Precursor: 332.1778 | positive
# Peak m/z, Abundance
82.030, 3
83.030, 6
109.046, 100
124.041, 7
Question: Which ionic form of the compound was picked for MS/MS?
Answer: [M+H]+
Question: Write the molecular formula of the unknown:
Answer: C18H22FN3O2
Question: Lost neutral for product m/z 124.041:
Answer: C12H17FN2
Question: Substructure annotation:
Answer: amide; tertiary amine; benzene ring; aryl fluoride
Question: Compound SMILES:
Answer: Cc1noc(C)c1C(=O)N1CCCN(Cc2ccc(F)cc2)CC1
Question: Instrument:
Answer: Bruker timsTOF Pro 2
Question: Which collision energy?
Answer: 40 eV
Question: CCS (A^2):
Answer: 175.4
